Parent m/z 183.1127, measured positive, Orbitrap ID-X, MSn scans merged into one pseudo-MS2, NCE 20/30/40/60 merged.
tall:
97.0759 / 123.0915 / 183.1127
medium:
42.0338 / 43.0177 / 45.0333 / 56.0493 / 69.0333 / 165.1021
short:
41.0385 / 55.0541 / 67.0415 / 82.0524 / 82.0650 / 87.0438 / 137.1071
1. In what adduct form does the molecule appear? [M+H]+
2. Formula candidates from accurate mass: C9H14N2O2 (-0.6 ppm), C4H15ClN6 (+4.1 ppm)
3. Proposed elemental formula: C9H14N2O2
4. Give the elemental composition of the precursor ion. C9H15N2O2+
5. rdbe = 4
6. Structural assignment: Cc1cc(C)n(C(C)CC(=O)O)n1
7. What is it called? 3-(3,5-dimethyl-1H-pyrazol-1-yl)butanoic acid
